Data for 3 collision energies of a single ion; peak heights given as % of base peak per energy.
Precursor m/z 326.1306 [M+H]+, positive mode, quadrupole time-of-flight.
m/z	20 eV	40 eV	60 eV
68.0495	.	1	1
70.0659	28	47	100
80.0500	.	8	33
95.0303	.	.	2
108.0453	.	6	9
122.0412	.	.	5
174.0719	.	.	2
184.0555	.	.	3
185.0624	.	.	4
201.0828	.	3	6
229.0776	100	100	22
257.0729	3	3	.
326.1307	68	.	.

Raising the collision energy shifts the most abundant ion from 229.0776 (C13H10FN2O+) to 70.0659 (C4H8N+).
Which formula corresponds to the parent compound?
C18H16FN3O2
Compound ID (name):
N-[2-(4-fluorophenyl)-1,3-benzoxazol-6-yl]pyrrolidine-2-carboxamide
Which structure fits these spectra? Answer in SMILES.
O=C(Nc1ccc2nc(-c3ccc(F)cc3)oc2c1)C1CCCN1
